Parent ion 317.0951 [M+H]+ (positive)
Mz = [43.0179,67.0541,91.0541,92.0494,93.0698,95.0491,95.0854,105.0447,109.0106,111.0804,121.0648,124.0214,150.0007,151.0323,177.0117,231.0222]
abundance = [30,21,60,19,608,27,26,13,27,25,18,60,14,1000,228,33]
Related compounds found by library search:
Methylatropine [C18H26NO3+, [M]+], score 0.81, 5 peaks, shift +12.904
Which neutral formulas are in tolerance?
C16H16N2O3S (-1.1 ppm), C8H18ClFN6O2S (-2.0 ppm), C11H19F3N2OS2 (-4.0 ppm); 34 CHNOPSFCl formulas within 5 ppm
What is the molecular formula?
C16H16N2O3S
What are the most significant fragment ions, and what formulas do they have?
231.0222 C11H7N2O2S+, 177.0117 C8H5N2OS+, 151.0323 C7H7N2S+, 93.0698 C7H9+, 91.0541 C7H7+
List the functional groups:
carboxylic acid, amide, benzene ring, thiazole
Tentative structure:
c12ccccc1sc(NC(=O)C1CC(C)=CCC1C(=O)O)n2
Instrument:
Orbitrap ID-X
Which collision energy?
NCE 60%
